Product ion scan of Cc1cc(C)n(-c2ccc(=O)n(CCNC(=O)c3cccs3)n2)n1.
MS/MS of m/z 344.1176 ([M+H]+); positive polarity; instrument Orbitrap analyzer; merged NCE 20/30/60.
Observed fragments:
Tall, over 30%: m/z 110.9898 [C5H3OS+]; 154.0319 [C7H8NOS+]; 344.1171 [C16H18N5O2S+]
Medium, 5 to 30%: m/z 97.0759 [C5H9N2+]; 191.0926 [C9H11N4O+]; 217.1083 [C11H13N4O+]; 260.1141 [C12H14N5O2+]
